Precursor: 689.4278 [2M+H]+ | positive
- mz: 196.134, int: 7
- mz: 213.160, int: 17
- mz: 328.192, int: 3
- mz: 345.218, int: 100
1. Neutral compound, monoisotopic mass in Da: 344.2100
2. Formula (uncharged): C20H28N2O3
3. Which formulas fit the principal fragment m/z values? 345.218 C20H29N2O3+; 213.160 C11H21N2O2+; 196.134 C11H18NO2+
4. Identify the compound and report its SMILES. Cc1cccc(CC(=O)N2CCC(CC3OCCC3C(N)=O)CC2)c1
5. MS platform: Bruker timsTOF Pro 2
6. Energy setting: 20/40/60 eV combined
7. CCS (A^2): 258.5
